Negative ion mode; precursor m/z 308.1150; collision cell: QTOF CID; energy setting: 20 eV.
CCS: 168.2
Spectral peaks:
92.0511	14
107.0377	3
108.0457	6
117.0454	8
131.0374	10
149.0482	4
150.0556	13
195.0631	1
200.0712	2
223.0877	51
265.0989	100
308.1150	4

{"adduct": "[M-H]-", "neutral_mass": "309.1226", "candidate_formulas": "C16H15N5O2 (-1.0 ppm), C10H20ClF4N3O (-2.7 ppm), C11H15F4N5O (+3.2 ppm), C8H20ClN9S (-9.1 ppm); 28 CHNOPSFCl formulas within 10 ppm", "formula": "C16H15N5O2", "precursor_ion": "C16H14N5O2-", "smiles": "C(C)(=O)Nc1ccccc1OCc1nnnn1-c1ccccc1", "name": "N-{2-[(1-phenyl-1H-1,2,3,4-tetrazol-5-yl)methoxy]phenyl}acetamide"}
